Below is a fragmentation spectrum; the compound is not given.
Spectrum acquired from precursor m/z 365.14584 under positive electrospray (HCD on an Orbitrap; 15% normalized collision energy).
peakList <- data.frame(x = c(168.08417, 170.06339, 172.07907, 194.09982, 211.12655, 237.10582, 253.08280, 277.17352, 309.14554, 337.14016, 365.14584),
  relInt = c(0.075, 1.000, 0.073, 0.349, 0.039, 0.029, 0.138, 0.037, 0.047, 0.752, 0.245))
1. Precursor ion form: [M+H]+
2. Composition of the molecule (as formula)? C17H24N4OS2
3. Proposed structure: n1nc(CCC)c(C(=O)NCCN2CCC(c3cccs3)CC2)s1
